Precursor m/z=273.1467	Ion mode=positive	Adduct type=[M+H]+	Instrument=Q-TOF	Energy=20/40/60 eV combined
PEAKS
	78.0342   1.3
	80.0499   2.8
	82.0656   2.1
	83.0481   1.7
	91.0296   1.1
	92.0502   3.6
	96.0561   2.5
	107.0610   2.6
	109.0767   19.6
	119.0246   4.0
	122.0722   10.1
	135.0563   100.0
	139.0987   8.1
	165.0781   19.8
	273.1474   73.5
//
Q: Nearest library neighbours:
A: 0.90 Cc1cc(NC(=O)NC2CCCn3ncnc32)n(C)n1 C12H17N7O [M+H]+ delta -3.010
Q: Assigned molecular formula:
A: C13H16N6O
Q: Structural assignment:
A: Cc1ccc(NC(=O)NC2CCc3ncnn3C2)cn1
